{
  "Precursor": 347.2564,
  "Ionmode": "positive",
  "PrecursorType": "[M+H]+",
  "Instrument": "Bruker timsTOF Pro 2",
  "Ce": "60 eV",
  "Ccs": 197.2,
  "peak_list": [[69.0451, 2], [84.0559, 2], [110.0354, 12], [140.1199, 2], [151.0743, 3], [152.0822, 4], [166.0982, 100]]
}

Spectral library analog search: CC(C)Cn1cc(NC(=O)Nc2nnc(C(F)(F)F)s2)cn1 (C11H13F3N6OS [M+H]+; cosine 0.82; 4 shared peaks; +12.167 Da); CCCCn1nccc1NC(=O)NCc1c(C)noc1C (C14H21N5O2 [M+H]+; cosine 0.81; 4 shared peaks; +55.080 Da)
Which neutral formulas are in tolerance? C20H33F3O (+2.2 ppm), C18H30N6O (+2.9 ppm), C20H36F2S (-4.2 ppm), C22H34O3 (-4.8 ppm); 14 CHNOPSFCl formulas within 10 ppm
Formula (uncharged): C18H30N6O
Which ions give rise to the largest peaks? 166.0982 C8H12N3O+; 152.0822 C7H10N3O+
Equivalents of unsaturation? 7
Tentative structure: CC(C)(C)c1cc(NC(=O)NCCCn2ccnc2)n(C(C)(C)C)n1
